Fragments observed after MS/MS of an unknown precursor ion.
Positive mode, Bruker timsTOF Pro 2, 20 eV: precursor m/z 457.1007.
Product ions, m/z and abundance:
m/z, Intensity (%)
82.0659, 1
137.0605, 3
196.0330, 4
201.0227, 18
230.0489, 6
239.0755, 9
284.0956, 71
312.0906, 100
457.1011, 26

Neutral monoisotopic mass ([M+H]+): 457.1007 - 1.0073 = 456.0934 Da
Taking C20H22ClFN2O5S from the 381 candidates at 10 ppm (+2.7 ppm error, RDBE 10).
Key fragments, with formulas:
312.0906 C14H18NO5S+, loss of C6H5ClFN
284.0956 C13H18NO4S+, loss of C7H5ClFNO
196.0330 C10H8ClFN+, loss of C10H15NO5S
Substructures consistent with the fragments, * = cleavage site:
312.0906 *C(=O)C1CCN(S(=O)(=O)c2ccc(OC)c(OC)c2)CC1
284.0956 *C1CCN(S(=O)(=O)c2ccc(OC)c(OC)c2)CC1
Answer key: N-(5-chloro-2-fluorophenyl)-1-(3,4-dimethoxybenzenesulfonyl)piperidine-4-carboxamide (C20H22ClFN2O5S); SMILES COc1ccc(S(=O)(=O)N2CCC(C(=O)Nc3cc(Cl)ccc3F)CC2)cc1OC
